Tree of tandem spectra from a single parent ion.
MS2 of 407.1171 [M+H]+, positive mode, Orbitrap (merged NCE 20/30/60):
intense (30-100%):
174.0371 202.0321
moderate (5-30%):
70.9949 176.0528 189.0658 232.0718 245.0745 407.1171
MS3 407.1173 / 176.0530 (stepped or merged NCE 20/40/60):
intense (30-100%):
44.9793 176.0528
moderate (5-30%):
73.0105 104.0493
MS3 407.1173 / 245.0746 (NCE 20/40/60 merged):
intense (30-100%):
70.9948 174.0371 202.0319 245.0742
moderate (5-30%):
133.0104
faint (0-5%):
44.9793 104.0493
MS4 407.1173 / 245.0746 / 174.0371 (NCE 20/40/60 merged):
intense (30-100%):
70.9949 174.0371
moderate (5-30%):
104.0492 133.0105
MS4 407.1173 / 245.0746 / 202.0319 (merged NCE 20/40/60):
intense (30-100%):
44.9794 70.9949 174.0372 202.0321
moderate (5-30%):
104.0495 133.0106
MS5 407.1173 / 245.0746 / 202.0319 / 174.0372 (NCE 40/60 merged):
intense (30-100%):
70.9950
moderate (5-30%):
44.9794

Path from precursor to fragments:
C21H19N4O3S+, minus C11H9N3O3 gives C10H10NS+
C21H19N4O3S+, minus C8H6N2O2 gives C13H13N2OS+, minus C3H5NO gives C10H8NS+
C21H19N4O3S+, minus C8H6N2O2 gives C13H13N2OS+, minus C2H5N gives C11H8NOS+, minus CO gives C10H8NS+
{"formula": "C21H18N4O3S", "smiles": "c1cc(=O)n(CCNC(=O)c2sc(-c3ccccc3)nc2C)nc1-c1ccco1"}
